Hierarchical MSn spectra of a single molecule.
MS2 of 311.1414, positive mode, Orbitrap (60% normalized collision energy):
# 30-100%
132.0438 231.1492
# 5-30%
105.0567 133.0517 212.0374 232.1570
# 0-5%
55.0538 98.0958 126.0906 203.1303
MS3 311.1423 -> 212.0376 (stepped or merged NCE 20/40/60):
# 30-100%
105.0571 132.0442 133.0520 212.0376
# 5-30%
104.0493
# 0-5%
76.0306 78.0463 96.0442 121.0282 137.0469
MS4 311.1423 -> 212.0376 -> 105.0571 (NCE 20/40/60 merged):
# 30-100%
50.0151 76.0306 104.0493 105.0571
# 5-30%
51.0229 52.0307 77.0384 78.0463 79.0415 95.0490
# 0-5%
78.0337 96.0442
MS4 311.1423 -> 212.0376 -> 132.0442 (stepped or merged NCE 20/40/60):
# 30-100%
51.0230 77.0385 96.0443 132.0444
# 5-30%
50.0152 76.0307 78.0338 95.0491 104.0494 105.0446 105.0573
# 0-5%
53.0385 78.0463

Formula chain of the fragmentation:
C15H23N2O3S+ -(C6H13N)-> C9H10NO3S+ -(C2H3O3S)-> C7H7N+
C15H23N2O3S+ -(C6H13N)-> C9H10NO3S+ -(CH4O2S)-> C8H6NO+
- Name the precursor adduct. [M+H]+
- Formula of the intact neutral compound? C15H22N2O3S
- Inferred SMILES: CN(c1ccc(C(=O)N2CCCCCC2)cc1)S(C)(=O)=O
